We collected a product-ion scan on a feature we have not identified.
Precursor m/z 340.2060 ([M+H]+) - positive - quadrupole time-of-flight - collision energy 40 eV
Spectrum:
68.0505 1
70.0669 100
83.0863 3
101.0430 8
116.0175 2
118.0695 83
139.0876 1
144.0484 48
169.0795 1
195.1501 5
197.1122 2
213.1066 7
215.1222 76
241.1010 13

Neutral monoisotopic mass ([M+H]+): 340.2060 - 1.0073 = 339.1987 Da
Accurate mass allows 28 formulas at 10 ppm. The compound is C17H29N3O2S (+2.0 ppm, 5 rings plus double bonds).
How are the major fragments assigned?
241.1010 C11H17N2O2S+, loss of C6H13N
215.1222 C10H19N2OS+, loss of C7H11NO
213.1066 C10H17N2OS+, loss of C7H13NO
144.0484 C6H10NOS+, loss of C11H20N2O
118.0695 C5H12NS+, loss of C12H18N2O2
101.0430 C5H9S+, loss of C12H21N3O2
70.0669 C4H8N+, loss of C13H22N2O2S; pyrrolinium (proline/pyrrolidine immonium)
Substructures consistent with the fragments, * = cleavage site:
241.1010 *C(=O)N1CCCC1C(=O)N1CCCSCC1
215.1222 *N1CCCC1C(=O)N1CCCSCC1
213.1066 *N1CCCC1C(=O)N1CCCSCC1
144.0484 *C(=O)N1CCCSCC1
The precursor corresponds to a C17H29N3O2S species with structure O=C(C1CCCN1C(=O)NC1CCCCC1)N1CCCSCC1.
